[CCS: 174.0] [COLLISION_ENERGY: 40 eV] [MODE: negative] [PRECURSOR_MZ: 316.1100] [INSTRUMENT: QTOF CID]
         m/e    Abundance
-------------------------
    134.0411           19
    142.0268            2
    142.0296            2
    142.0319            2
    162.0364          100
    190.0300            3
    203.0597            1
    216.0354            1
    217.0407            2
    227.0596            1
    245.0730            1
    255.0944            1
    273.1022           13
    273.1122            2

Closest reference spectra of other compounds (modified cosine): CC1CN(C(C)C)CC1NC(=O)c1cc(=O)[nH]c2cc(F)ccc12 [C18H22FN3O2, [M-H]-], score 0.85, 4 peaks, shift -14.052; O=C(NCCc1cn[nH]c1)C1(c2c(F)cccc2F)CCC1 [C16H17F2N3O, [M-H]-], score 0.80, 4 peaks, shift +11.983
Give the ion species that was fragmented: [M-H]-
Which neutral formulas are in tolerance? C13H21Cl2N5 (-0.4 ppm), C16H16FN3O3 (-0.9 ppm), C16H19ClF3N (+4.6 ppm); 49 CHNOPSFCl formulas within 10 ppm
Formula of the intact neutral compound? C16H16FN3O3
Precursor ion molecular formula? C16H15FN3O3-
Write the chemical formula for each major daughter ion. 273.1022 C15H14FN2O2-, 162.0364 C9H5FNO-, 134.0411 C8H5FN-
Which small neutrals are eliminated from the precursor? CHNO (isocyanic acid) to 273.1022
What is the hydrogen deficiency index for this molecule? 10
Please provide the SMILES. CC1CN(C(=O)c2cc(=O)[nH]c3cc(F)ccc23)CC1C(N)=O
